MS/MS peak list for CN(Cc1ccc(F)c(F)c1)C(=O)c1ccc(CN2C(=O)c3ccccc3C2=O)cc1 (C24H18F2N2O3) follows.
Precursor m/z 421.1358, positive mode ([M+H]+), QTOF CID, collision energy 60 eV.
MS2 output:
strong (>30%): 127.0357 [C7H5F2+]
medium (5-30%): 130.0291 [C8H4NO+] 101.0200
weak (<5%): 160.0395 [C9H6NO2+] 91.0545 [C7H7+] 107.0294 [C7H4F+] 236.0707 [C15H10NO2+] 277.0977 133.0286 [C8H5O2+]
CCS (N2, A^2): 202.6
